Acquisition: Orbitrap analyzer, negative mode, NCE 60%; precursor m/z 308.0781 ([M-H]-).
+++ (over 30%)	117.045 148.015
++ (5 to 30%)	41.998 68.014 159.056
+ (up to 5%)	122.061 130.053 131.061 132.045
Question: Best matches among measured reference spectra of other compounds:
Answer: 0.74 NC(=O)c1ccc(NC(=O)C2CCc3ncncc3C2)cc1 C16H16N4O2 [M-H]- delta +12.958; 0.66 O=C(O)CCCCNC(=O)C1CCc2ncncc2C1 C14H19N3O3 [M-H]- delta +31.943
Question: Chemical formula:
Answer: C15H11N5O3
Question: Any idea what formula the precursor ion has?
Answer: C15H10N5O3-
Question: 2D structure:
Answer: NC(=O)c1nccnc1C(=O)Nc1cccc(-c2ncco2)c1
